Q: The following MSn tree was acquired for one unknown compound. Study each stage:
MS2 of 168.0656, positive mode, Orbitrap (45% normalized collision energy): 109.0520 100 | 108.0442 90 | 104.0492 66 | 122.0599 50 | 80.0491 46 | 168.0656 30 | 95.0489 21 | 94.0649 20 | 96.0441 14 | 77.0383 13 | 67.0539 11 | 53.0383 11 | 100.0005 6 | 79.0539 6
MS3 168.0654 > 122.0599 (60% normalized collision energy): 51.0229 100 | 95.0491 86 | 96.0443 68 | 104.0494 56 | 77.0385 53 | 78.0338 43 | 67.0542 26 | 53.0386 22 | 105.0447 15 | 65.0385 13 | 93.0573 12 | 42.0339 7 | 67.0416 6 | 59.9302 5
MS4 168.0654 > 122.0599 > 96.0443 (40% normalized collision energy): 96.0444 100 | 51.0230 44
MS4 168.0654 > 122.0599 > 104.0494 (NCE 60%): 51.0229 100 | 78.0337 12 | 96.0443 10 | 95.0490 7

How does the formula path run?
C8H10NO3+ -(CH2O2)-> C7H8NO+ -(C2H2)-> C5H6NO+
C8H10NO3+ -(CH2O2)-> C7H8NO+ -(H2O)-> C7H6N+
adduct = [M+H]+
formula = C8H9NO3
smiles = O=C(O)CCc1ccc(=O)[nH]c1
